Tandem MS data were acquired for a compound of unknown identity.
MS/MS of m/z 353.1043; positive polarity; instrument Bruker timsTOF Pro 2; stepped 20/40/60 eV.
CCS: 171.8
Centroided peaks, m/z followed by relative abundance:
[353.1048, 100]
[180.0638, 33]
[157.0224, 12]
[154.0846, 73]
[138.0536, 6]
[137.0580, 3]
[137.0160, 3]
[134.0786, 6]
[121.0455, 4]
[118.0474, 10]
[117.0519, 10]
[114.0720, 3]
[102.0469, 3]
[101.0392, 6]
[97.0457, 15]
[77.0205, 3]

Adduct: [M+H]+
Neutral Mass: 352.0966
Fragments: 180.0638 C7H9F3NO+, 154.0846 C6H11F3N+, 138.0536 C5H7F3N+, 134.0786 C6H10F2N+, 118.0474 C5H6F2N+, 117.0519 C6H7F2+, 114.0720 C6H9FN+
Formula: C15H17ClF4N2O
Rdbe: 6
Groups: urea; benzene ring; piperidine; trifluoromethyl; aryl fluoride; aryl chloride
Smiles: O=C(NCCc1ccc(F)cc1Cl)N1CCC(C(F)(F)F)CC1
Name: N-[2-(2-chloro-4-fluorophenyl)ethyl]-4-(trifluoromethyl)piperidine-1-carboxamide
